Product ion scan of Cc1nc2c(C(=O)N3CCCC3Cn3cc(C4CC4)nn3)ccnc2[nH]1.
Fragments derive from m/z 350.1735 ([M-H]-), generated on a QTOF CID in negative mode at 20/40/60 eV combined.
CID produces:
# HIGH, >30%
108.057	132.057	350.174
# MID, 5-30%
131.049	145.065	175.063	241.111
# LOW, <5%
116.026	201.078
